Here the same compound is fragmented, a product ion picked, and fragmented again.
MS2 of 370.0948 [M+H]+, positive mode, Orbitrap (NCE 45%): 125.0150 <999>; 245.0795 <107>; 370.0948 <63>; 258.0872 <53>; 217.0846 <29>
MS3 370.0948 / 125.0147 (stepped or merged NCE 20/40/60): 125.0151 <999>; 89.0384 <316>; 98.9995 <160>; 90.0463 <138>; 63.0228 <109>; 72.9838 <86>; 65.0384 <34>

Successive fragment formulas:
C19H17ClN3O3+, minus C12H11N3O3 gives C7H6Cl+
{"formula": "C19H16ClN3O3", "smiles": "O=c1c(NCc2ccccc2Cl)nccn1-c1ccc2c(c1)OCCO2"}
